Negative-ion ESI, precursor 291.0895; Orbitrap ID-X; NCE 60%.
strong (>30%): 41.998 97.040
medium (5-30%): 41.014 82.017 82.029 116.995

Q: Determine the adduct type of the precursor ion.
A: [M-H]-
Q: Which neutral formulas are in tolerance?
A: C13H13FN4O3 (-1.3 ppm), C14H17N2O3P (-3.1 ppm), C15H17ClN2O2 (-3.7 ppm), C6H19ClFN6O2P (-4.1 ppm); 23 CHNOPSFCl formulas within 5 ppm
Q: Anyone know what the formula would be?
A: C13H13FN4O3
Q: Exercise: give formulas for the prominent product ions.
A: 97.040 C4H5N2O-; 82.029 C4H4NO-; 41.998 CNO-
Q: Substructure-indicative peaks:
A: 41.998 = cyanate
Q: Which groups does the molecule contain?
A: amide; aniline nitrogen; benzene ring; aryl fluoride
Q: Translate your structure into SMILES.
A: Cc1cc(NC(=O)CNc2ccc(F)c(C(N)=O)c2)no1
Q: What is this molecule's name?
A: 2-fluoro-5-({[(5-methyl-1,2-oxazol-3-yl)carbamoyl]methyl}amino)benzamide
